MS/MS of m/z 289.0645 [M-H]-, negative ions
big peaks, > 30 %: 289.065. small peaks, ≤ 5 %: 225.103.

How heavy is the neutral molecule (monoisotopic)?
290.0725
Candidate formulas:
C14H14N2O3S (-2.5 ppm), C15H15O4P (+3.4 ppm), C9H17F2O6P (-4.5 ppm); 25 CHNOPSFCl formulas within 5 ppm
Which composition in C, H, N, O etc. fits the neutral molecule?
C14H14N2O3S
Suggested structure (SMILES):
CC(=O)Nc1ccc(NS(=O)(=O)c2ccccc2)cc1
Instrument:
Orbitrap ID-X
Which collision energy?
20% (normalized)
